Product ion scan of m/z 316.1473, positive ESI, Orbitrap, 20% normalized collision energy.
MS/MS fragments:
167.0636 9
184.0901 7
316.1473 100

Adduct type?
[M+H]+
Q: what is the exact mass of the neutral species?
315.1405
Candidate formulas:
C17H21N3OS (-1.6 ppm), C14H19F2N3O3 (+1.8 ppm), C11H24Cl2FN5 (+2.4 ppm), C12H21F4N3S (+2.5 ppm), C12H24F2NO4P (-3.4 ppm); 15 CHNOPSFCl formulas within 5 ppm
Molecular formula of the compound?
C17H21N3OS
Resolved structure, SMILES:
O=C(Cc1cccc(C)c1)NCC1CCCN1c1nccs1
